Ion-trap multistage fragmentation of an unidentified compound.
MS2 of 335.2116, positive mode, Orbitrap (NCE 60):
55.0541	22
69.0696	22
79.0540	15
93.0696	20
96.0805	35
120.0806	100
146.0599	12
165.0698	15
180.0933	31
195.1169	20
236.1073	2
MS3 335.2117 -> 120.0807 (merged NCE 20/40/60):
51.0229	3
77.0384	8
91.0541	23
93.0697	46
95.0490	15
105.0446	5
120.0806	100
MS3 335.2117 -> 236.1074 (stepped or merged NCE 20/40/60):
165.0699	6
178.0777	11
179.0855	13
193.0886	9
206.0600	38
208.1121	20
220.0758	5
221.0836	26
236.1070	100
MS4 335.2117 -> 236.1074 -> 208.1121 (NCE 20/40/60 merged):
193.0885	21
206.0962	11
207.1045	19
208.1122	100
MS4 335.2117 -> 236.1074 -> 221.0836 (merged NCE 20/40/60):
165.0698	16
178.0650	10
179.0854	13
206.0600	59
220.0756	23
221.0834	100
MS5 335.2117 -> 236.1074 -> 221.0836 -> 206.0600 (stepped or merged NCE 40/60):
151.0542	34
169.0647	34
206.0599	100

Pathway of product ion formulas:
C22H27N2O+ -(C14H17NO)-> C8H10N+
C22H27N2O+ -(C6H13N)-> C16H14NO+ -(CO)-> C15H14N+
C22H27N2O+ -(C6H13N)-> C16H14NO+ -(CH3)-> C15H11NO+ -(CH3)-> C14H8NO+
ADDUCT	[M+H-H2O]+
FORMULA	C22H28N2O2
SMILES	Cc1ccc(C(O)(C(=O)NNC2CCCCC2)c2ccc(C)cc2)cc1
